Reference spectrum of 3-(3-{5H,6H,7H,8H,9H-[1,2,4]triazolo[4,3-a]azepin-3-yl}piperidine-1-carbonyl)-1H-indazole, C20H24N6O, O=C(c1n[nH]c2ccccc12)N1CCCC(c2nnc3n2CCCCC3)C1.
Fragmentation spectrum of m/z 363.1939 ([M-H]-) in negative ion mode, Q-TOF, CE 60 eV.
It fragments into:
88.0326:2 116.0264:8 117.0456:100 164.1072:8 219.1613:5
